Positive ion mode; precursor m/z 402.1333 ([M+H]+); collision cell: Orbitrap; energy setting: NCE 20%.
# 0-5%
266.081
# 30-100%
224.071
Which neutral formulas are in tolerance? C24H19NO5 (-0.7 ppm), C16H21ClFN5O4 (-1.5 ppm), C18H20N5O4P (+1.8 ppm), C14H25FNO9P (+2.3 ppm); 71 CHNOPSFCl formulas within 5 ppm. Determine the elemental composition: C24H19NO5. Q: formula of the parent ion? C24H20NO5+. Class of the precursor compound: Benzenoids > Phenol esters. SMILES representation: CC(=O)Oc1ccc(C2(c3ccc(OC(C)=O)cc3)C(=O)Nc3ccccc32)cc1. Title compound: Oxyphenisatin acetate.
